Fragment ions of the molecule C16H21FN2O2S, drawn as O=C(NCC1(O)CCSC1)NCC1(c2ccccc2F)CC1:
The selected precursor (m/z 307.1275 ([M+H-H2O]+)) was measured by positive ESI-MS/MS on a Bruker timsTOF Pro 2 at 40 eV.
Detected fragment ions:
#m/z (Th)	rel_int (%)	assignment
99.0263	100	C5H7S+
109.0451	18	C7H6F+
149.0762	14	C10H10F+
166.1036	9	C10H13FN+
65.0383	6	C5H5+
121.0463	2	C8H6F+
CCS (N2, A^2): 167.4
